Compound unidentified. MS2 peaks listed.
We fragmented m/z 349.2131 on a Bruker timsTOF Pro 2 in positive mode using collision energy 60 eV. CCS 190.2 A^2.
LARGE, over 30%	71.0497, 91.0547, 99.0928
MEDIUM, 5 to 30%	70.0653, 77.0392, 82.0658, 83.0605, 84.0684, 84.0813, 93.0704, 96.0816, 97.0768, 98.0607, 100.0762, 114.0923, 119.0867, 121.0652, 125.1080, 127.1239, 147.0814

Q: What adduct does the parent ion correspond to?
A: [M+H]+
Q: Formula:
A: C19H28N2O4
Q: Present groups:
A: amide, alcohol, tertiary amine, benzene ring, piperazine
Q: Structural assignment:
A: Cc1ccc(OCC(O)CN2CCN(C(=O)C3CCCO3)CC2)cc1
Q: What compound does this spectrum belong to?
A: 1-(4-methylphenoxy)-3-[4-(oxolane-2-carbonyl)piperazin-1-yl]propan-2-ol
